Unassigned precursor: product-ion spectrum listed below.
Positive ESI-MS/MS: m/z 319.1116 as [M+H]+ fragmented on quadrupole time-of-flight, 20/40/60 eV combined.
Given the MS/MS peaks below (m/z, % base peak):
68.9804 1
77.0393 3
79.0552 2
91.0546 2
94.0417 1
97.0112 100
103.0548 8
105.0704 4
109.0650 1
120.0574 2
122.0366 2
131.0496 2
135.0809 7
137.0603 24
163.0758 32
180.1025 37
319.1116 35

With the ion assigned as [M+H]+, the free molecule has mass 319.1116 - 1.0073 = 318.1043.
Formula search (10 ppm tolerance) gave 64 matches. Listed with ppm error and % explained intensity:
C9H18N8OS2 -0.6 ppm, 100%
C16H18N2O3S +1.6 ppm, 100%
C13H19FN2O4S -2.0 ppm, 100%
C11H13F3N6O2 -2.8 ppm, 100%
C13H16F2N2O5 +5.0 ppm, 100%
Both C16H18N2O3S and C9H18N8OS2 account for the product ions equally. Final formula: C16H18N2O3S (+1.6 ppm, RDBE 9).
Interpretation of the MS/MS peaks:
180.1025 C10H14NO2+, loss of C6H5NOS
163.0758 C10H11O2+, loss of C6H8N2OS
137.0603 C8H9O2+, loss of C8H10N2OS
103.0548 C8H7+, loss of C8H12N2O3S
97.0112 C5H5S+, loss of C11H14N2O3
Observed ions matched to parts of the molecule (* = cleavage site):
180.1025 *NC1COc2c(cccc2OC)C1
163.0758 *C1COc2c(cccc2OC)C1
97.0112 *Cc1cccs1
The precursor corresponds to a C16H18N2O3S species with structure COc1cccc2c1OCC(NC(=O)NCc1cccs1)C2.
